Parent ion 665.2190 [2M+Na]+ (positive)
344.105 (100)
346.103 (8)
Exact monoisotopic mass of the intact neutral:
321.1147
Molecular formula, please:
C15H19N3O3S
Which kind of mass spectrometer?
Bruker timsTOF Pro 2
Collision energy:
20 eV
CCS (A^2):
251.6
